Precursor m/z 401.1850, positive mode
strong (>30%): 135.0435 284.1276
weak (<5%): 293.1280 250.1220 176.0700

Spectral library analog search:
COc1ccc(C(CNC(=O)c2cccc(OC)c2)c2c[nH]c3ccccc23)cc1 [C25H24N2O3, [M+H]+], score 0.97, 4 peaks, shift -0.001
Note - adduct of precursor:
[M+H]+
Which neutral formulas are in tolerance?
C16H34FN2O2PS2 (-1.5 ppm), C25H27ClF2 (+2.0 ppm), C25H24N2O3 (-2.4 ppm), C16H32O9S (+2.5 ppm); 56 CHNOPSFCl formulas within 5 ppm
Neutral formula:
C25H24N2O3
Major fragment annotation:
284.1276 C17H18NO3+; 135.0435 C8H7O2+
In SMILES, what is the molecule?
COc1ccc(C(CNC(=O)c2ccccc2OC)c2c[nH]c3ccccc23)cc1
Which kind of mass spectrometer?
Orbitrap ID-X
Collision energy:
NCE 20%
